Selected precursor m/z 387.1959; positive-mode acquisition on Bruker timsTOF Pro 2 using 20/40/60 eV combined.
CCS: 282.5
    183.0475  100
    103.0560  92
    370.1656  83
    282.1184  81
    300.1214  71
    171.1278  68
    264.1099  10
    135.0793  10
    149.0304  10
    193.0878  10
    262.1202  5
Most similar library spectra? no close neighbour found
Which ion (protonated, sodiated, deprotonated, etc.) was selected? [M+NH4]+
What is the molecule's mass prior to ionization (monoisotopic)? 369.1610
Possible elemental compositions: C18H27NO5S (+2.9 ppm), C21H24ClN3O (+3.5 ppm), C17H28N3O2PS (-5.2 ppm), C11H21F6N5O2 (+5.8 ppm); 60 CHNOPSFCl formulas within 10 ppm
Molecular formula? C18H27NO5S
What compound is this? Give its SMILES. COc1cc(C)c(S(=O)(=O)N2CC(C)(C)OC3(CCOC3)C2)c(C)c1
